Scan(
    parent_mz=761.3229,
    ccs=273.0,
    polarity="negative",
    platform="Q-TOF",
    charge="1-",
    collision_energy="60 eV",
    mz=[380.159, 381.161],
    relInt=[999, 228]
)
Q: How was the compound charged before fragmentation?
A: [2M-H]-
Q: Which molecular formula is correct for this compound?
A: C19H22F3N3O2
